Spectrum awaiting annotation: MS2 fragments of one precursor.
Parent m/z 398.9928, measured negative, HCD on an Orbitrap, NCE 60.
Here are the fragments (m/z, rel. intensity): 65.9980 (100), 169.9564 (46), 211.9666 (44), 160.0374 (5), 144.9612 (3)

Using [M-H]-, the arithmetic 398.9928 + 1.0073 gives 400.0001 Da for M.
Formula: C17H9Cl2F3N2O2, +1.9 ppm, RDBE 12 (one of 127 candidates at 5 ppm).
With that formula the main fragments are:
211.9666 C9H4Cl2NO-, loss of C8H4F3NO
160.0374 C7H5F3N-, loss of C10H3Cl2NO2
65.9980 C3NO-, loss of C14H8Cl2F3NO
Suggested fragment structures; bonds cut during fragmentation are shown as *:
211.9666 *C(C#N)=C(O)c1cc(Cl)cc(Cl)c1
160.0374 *Nc1ccc(C(F)(F)F)cc1
65.9980 *C(O)=C(*)C#N
So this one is TPC2-A1-N, C17H9Cl2F3N2O2, with SMILES N#CC(C(=O)Nc1ccc(C(F)(F)F)cc1)=C(O)c1cc(Cl)cc(Cl)c1.
